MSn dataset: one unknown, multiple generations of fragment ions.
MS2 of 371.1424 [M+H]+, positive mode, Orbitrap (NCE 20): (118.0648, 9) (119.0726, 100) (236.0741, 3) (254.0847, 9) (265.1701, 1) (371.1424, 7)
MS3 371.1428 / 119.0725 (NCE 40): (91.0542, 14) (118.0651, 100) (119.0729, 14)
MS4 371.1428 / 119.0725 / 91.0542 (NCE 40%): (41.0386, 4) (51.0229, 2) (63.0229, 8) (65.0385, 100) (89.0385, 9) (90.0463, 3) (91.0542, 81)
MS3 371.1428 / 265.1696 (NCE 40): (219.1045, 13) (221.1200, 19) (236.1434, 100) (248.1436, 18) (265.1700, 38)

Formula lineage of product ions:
C20H23N2O3S+, minus C12H14NO3S gives C8H9N+, minus CH2N gives C7H7+
- Candidate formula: C20H22N2O3S
- Structure, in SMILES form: CC(=O)N1CCc2ccc(S(=O)(=O)N3CCc4ccccc43)cc2CC1
